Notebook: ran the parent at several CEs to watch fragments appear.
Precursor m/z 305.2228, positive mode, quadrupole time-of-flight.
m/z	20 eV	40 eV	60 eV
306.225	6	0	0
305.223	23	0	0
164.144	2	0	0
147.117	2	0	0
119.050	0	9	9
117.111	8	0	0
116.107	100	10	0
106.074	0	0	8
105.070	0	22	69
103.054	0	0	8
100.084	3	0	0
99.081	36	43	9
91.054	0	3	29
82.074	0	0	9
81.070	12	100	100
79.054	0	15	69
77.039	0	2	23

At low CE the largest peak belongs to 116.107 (C6H14NO+); by high CE, 81.070 (C6H9+) is largest.
{"adduct": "[M+H]+", "formula": "C18H28N2O2", "smiles": "Cc1ccccc1C(C)(C)CNC(=O)NC1CCCOCC1", "name": "3-[2-methyl-2-(2-methylphenyl)propyl]-1-(oxepan-4-yl)urea"}
